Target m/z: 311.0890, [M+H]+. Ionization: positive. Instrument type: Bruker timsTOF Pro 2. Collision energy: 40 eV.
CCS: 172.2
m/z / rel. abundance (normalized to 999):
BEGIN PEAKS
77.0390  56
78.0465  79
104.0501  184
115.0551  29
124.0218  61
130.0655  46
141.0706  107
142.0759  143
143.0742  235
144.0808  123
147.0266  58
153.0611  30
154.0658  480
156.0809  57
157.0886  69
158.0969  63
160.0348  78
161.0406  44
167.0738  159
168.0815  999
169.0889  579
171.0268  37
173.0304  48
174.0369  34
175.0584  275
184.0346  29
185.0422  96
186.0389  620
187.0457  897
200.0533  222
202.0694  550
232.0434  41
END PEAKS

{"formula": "C14H18N2O2S2", "smiles": "Cc1ccc(S(=O)(=O)Nc2cccc(CN(C)C)c2)s1"}
